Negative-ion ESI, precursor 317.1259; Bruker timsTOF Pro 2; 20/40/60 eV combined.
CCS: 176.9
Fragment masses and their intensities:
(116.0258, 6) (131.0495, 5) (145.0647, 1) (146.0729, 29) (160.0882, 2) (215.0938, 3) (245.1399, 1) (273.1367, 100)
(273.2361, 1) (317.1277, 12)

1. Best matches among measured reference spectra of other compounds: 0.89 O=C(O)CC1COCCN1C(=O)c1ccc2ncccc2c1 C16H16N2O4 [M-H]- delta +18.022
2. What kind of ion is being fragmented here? [M-H]-
3. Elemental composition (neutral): C15H18N4O4
4. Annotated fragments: 273.1367 C14H17N4O2-, 146.0729 C8H8N3-
5. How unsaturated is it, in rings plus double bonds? 9
6. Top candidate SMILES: Cc1cc(C(=O)N2CCOCC2CC(=O)O)c2cnn(C)c2n1
7. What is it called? 2-(4-{1,6-dimethyl-1H-pyrazolo[3,4-b]pyridine-4-carbonyl}morpholin-3-yl)acetic acid
